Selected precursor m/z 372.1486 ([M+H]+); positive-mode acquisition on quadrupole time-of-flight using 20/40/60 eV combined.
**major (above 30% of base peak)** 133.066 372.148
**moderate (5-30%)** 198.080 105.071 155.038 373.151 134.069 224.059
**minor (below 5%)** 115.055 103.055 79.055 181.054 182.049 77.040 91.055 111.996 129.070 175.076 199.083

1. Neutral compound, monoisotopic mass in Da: 371.1401
2. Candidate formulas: C20H22ClN3O2 (+3.4 ppm), C13H25NO11 (-3.9 ppm), C13H16F3N9O (-4.5 ppm); 77 CHNOPSFCl formulas within 10 ppm
3. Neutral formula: C20H22ClN3O2
4. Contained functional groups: amide; benzene ring; pyridine; piperazine; aryl chloride
5. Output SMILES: O=C(CC1OCCc2ccccc21)N1CCN(c2ccc(Cl)cn2)CC1
